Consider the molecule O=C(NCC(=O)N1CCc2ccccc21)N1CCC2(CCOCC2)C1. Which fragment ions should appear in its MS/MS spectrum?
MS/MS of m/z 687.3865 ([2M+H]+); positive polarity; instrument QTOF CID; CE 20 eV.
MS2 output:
S, >30% at m/z 344.197 [C19H26N3O3+].
M, 5-30% at m/z 225.122 [C11H17N2O3+] 225.126.
Ion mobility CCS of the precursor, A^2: 258.1
